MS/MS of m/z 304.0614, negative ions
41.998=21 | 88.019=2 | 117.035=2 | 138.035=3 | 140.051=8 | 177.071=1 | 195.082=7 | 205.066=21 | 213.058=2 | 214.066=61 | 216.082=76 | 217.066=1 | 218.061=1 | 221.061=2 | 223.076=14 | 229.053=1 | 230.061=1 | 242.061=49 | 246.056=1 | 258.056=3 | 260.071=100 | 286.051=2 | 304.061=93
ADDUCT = [M-H]-
CANDIDATE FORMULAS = C10H12F5NO4 (+0.1 ppm), C18H11NO4 (-0.4 ppm), C9H13FN5O4P (-0.8 ppm), C9H17ClFNO7 (+3.0 ppm), C9H20ClNO6S (-4.3 ppm); 32 CHNOPSFCl formulas within 5 ppm
FORMULA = C18H11NO4
PRECURSOR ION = C18H10NO4-
DIAGNOSTIC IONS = 41.998 = cyanate
GROUPS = imide, phenol, benzene ring
SMILES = O=C1NC(=O)c2c(O)c(-c3ccccc3)c(O)c3cccc1c23
INSTRUMENT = Orbitrap ID-X, MSn scans merged into one pseudo-MS2
COLLISION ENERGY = NCE 20/40/60 merged
